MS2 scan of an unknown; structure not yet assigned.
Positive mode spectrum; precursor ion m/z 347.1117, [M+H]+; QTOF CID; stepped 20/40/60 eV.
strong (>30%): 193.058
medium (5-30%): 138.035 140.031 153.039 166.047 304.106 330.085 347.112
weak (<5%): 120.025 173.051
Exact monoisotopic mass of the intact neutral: 346.1041. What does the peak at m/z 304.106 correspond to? C16H13F3N3+. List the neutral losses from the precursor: H3N (ammonia) to 330.085, CHNO (isocyanic acid) to 304.106. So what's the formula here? C17H13F3N4O. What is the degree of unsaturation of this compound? 12. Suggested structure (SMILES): NC(=O)c1ccc(NCc2ccn(-c3c(F)cccc3F)n2)cc1F.
